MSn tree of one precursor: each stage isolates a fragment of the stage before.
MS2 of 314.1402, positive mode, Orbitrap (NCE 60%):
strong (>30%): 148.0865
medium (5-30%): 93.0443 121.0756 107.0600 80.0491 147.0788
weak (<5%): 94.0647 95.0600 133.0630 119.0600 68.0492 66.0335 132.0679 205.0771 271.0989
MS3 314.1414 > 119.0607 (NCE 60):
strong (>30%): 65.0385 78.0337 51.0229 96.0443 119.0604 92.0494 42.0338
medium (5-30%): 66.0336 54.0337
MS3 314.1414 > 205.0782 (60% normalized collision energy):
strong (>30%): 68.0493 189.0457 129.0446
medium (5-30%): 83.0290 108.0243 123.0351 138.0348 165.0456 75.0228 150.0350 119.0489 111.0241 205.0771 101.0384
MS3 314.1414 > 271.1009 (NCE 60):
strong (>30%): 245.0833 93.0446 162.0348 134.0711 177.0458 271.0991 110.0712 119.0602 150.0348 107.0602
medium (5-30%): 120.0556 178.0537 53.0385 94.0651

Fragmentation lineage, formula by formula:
C16H17FN5O+ -(C9H10FN3O)-> C7H7N2+
C16H17FN5O+ -(C5H7N3)-> C11H10FN2O+
C16H17FN5O+ -(C2H5N)-> C14H12FN4O+
Which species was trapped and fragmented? [M+H]+
What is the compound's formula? C16H16FN5O
Can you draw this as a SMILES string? c1(F)ccc2nc(N(C)C3CN(c4ccc(C)nn4)C3)oc2c1
